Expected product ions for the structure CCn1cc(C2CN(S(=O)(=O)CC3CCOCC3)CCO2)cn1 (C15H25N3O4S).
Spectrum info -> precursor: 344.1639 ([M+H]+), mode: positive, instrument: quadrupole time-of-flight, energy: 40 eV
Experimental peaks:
≤ 5 % | 122.074
5–30 % | 125.072 123.092 163.043 81.071 109.077 97.077 139.087 121.077 99.081 180.114 137.095 107.061 79.055
> 30 % | 150.103 181.122
Ion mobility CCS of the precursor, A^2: 182.8
